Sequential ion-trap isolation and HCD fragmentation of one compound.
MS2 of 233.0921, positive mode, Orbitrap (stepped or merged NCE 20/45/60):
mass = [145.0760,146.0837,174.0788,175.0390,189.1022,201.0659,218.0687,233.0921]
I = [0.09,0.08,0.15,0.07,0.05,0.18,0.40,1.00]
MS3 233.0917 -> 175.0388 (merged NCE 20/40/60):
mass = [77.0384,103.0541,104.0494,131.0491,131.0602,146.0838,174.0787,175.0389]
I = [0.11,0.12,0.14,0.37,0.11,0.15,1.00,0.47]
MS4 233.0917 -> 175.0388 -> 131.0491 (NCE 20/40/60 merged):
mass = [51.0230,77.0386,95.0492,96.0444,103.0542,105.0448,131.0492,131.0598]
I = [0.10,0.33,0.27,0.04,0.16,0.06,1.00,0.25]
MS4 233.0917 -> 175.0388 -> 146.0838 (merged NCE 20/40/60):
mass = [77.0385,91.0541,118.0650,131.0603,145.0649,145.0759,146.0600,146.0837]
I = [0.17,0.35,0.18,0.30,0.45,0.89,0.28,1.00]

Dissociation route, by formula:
C12H13N2O3+ -(C2H6N2)-> C10H7O3+ -(CO2)-> C9H7O+
Adduct	[M+H]+
Formula	C12H12N2O3
Smiles	COc1ccc(C(=O)O)cc1-c1ccn(C)n1
